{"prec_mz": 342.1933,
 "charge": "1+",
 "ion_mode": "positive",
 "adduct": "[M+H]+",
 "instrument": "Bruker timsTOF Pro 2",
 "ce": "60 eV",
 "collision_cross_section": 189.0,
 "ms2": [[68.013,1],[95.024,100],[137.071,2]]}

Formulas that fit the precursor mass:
C15H32FNO2S2 (+0.5 ppm), C9H25FN9O2P (+2.2 ppm), C18H23N5O2 (+2.5 ppm), C14H28FNO7 (+3.1 ppm); 32 CHNOPSFCl formulas within 10 ppm
What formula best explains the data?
C18H23N5O2
IHD?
10
Putative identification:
N-{1-[1-(propan-2-yl)-1H-pyrazole-4-carbonyl]piperidin-4-yl}pyridine-3-carboxamide
Structure, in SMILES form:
CC(C)n1cc(C(=O)N2CCC(NC(=O)c3cccnc3)CC2)cn1
